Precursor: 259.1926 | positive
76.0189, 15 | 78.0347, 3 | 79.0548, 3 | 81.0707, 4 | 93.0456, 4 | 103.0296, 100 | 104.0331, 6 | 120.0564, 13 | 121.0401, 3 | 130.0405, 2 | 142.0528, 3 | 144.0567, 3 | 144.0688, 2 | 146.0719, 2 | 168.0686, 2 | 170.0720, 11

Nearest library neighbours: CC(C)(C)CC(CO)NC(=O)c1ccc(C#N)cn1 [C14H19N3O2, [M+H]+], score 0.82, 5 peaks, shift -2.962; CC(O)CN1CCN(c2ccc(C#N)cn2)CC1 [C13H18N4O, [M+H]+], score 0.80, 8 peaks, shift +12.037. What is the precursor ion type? [M+H]+. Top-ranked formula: C15H22N4. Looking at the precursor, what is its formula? C15H23N4+. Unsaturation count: 7. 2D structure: C1(C)(C)CC(Nc2ncccc2C#N)CC(C)(C)N1. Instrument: Bruker timsTOF Pro 2. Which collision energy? 60 eV. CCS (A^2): 165.7.
